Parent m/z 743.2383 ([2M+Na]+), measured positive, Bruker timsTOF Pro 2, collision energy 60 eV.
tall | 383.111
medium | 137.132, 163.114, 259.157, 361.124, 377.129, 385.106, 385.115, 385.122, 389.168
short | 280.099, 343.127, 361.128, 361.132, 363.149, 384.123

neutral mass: 360.1241
formula: C19H21ClN2O3
smiles: CCN(CC)C(=O)c1ccc(NC(=O)c2ccccc2OC)cc1Cl
name: 2-chloro-N,N-diethyl-4-(2-methoxybenzamido)benzamide
